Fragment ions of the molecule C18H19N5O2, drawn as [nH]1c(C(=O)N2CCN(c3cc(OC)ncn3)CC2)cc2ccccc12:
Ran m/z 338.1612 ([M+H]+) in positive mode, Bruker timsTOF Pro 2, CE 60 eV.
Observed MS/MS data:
strong (>30%): 89.0392 111.0559 116.0502 125.0590 138.0671 144.0451 152.0826 195.1249
medium (5-30%): 93.0452 95.0245 110.0479 112.0514 124.0512 125.0718 136.0514 136.0873 137.0590 150.0671
weak (<5%): 107.0612 109.0763
